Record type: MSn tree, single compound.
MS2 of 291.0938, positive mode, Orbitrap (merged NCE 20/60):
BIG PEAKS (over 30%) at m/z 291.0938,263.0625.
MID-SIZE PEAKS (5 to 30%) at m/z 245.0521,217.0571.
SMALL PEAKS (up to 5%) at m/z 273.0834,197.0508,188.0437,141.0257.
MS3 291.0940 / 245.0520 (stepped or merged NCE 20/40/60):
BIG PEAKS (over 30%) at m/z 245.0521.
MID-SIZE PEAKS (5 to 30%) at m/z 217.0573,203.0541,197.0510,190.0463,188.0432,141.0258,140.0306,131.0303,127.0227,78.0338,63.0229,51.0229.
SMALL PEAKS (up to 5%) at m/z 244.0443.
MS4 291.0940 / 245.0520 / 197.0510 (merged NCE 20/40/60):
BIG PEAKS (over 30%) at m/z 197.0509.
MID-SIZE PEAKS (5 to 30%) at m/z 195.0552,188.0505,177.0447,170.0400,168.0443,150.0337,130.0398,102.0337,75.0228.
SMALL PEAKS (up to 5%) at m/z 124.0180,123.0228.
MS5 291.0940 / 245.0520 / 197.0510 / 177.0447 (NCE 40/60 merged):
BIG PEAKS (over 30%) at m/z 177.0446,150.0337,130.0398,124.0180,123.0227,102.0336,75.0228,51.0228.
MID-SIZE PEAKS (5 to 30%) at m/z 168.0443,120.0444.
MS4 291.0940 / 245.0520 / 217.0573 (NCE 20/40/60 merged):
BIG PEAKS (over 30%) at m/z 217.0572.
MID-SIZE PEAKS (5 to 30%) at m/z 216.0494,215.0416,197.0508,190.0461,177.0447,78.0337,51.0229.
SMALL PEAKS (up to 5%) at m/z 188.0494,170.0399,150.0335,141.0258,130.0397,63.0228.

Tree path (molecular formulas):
C15H13F2N2O2+, minus C2H6O gives C13H7F2N2O+, minus CHFO gives C12H6FN2+, minus FH gives C12H5N2+
C15H13F2N2O2+, minus C2H6O gives C13H7F2N2O+, minus CO gives C12H7F2N2+
1. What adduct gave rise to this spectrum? [M+H]+
2. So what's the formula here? C15H12F2N2O2
3. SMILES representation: O=C(O)c1nn(-c2ccc(F)cc2F)c2c1C1CCC2C1
4. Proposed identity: (4R,7S)-Des-(3-amide-N-(tert-butyl)) Tedalinab-3-carboxylic Acid
